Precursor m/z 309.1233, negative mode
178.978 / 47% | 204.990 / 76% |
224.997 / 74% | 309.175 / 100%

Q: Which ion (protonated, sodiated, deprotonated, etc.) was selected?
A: [M+Cl]-
Q: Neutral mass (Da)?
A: 274.1542
Q: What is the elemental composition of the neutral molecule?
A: C13H18N6O
Q: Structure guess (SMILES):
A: CC(C)(NC(N)=O)c1cn(CCc2cccnc2)nn1
Q: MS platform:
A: Orbitrap ID-X
Q: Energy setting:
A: 20% (normalized)
